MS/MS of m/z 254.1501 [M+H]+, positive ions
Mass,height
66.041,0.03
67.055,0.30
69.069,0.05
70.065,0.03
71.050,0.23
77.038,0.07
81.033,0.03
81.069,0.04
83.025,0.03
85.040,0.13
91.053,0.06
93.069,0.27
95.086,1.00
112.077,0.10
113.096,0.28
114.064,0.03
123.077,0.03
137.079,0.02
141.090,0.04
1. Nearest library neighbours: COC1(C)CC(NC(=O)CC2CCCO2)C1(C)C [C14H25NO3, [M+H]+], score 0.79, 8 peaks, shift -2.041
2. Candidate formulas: C12H19N3O3 (+0.7 ppm), C10H21F2N3S (+1.6 ppm), C10H16FN7 (-9.1 ppm); 8 CHNOPSFCl formulas within 10 ppm
3. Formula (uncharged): C12H19N3O3
4. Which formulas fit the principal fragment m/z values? 113.096 C7H13O+, 112.077 C6H10NO+, 95.086 C7H11+, 93.069 C7H9+, 85.040 C3H5N2O+, 77.038 C6H5+, 71.050 C4H7O+, 67.055 C5H7+
5. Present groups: amide
6. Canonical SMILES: CCC1OCCCC1C(=O)NCc1nc(C)no1
7. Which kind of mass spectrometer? Bruker timsTOF Pro 2
8. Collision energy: 40 eV
9. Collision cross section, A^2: 157.9
